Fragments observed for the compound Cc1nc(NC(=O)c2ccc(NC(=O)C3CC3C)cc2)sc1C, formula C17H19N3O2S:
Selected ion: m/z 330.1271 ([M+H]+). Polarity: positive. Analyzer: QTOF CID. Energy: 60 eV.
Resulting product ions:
65.0386	0.05
83.0491	0.12
92.0498	0.44
120.0448	1.00
CCS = 189.7
